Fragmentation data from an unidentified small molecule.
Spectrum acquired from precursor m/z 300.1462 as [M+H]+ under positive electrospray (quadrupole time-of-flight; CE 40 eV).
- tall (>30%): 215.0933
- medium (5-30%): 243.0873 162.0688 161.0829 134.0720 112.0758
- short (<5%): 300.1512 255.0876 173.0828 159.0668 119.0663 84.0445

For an [M+H]+ ion, the uncharged species has mass 300.1462 - 1.0073 = 299.1389 Da.
Of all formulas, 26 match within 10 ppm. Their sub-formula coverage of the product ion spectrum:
C15H17N5O2 +2.3 ppm, 99%
C13H22N3O3P -3.2 ppm, 99%
C14H22ClN3O2 -3.8 ppm, 99%
C14H21NO6 +6.8 ppm, 99%
C15H17N5O2 and C14H21NO6 explain the fragments about equally well. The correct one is C15H17N5O2 (+2.3 ppm, RDBE 10).
Peak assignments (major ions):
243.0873 C12H11N4O2+, loss of C3H7N
215.0933 C11H11N4O+, loss of C4H7NO
161.0829 C8H9N4+, loss of C7H9NO2
112.0758 C6H10NO+, loss of C9H8N4O
84.0445 C4H6NO+, loss of C11H12N4O
Candidate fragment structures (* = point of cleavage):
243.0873 *C(=O)CC(*)C(=O)Nc1ccc(-c2nnc[nH]2)cc1
161.0829 *Nc1ccc(-c2nnc[nH]2)cc1
112.0758 *C1CC(=O)N(CC)C1
In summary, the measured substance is CCN1CC(C(=O)Nc2ccc(-c3nnc[nH]3)cc2)CC1=O, of composition C15H17N5O2.
